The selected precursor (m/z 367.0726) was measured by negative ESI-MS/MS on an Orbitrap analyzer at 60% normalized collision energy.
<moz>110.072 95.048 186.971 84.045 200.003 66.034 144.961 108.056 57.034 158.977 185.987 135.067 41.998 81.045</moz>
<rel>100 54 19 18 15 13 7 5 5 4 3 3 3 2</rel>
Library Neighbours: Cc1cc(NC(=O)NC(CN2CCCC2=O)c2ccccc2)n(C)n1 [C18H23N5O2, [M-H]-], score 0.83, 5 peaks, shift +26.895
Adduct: [M-H]-
Formula: C16H18Cl2N4O2
Precursor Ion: C16H17Cl2N4O2-
Fragments: 200.003 C9H8Cl2N-; 186.971 C8H5Cl2O-; 144.961 C6H3Cl2-; 110.072 C5H8N3-; 108.056 C5H6N3-; 95.048 C4H5N3-; 84.045 C4H6NO-; 66.034 C4H4N-
Rdbe: 9
Groups: urea, benzene ring, morpholine, pyrazole, aryl chloride
Smiles: c1cc(C2CN(C(=O)Nc3cc(C)nn3C)CCO2)cc(Cl)c1Cl
Name: 2-(3,4-dichlorophenyl)-N-(1,3-dimethyl-1H-pyrazol-5-yl)morpholine-4-carboxamide
